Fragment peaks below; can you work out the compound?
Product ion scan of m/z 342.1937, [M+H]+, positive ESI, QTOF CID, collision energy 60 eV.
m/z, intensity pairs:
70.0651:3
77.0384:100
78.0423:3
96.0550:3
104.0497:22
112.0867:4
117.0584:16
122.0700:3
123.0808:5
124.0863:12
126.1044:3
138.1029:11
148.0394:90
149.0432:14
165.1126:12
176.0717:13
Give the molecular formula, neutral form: C18H23N5O2. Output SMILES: CC(C)c1nnc2n1CCN(CCCn1c(=O)oc3ccccc31)C2.
